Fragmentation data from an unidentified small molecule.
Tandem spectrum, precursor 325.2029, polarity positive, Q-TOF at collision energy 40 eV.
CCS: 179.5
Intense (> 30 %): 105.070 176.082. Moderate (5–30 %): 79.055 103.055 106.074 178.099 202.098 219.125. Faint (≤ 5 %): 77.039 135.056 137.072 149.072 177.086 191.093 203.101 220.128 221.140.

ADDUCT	[M+H]+
FORMULA	C19H24N4O
SMILES	CCN(Cc1nc(N)c2c(C)c(C)oc2n1)Cc1ccccc1C
